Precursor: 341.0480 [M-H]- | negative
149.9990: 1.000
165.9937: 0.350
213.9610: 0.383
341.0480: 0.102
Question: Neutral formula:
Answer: C13H15ClN4O3S
Question: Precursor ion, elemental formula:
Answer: C13H14ClN4O3S-
Question: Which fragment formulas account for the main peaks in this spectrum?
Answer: 213.9610 C7H3ClN2O2S-
Question: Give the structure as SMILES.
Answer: CN1CCN(S(=O)(=O)c2c[nH]c3ncc(Cl)cc23)CCC1=O
Question: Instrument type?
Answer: Bruker timsTOF Pro 2
Question: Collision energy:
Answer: 40 eV
Question: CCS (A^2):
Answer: 183.8
